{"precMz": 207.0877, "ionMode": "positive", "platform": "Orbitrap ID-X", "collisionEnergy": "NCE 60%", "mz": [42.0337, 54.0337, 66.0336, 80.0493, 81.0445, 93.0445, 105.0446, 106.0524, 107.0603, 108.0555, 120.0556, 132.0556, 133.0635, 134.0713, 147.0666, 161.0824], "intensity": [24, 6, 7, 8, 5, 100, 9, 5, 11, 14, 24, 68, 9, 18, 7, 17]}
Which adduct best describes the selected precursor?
[M+H]+
Formula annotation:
C9H10N4O2
Can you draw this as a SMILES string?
Cn1cc(-c2ccn(CC(=O)O)n2)cn1
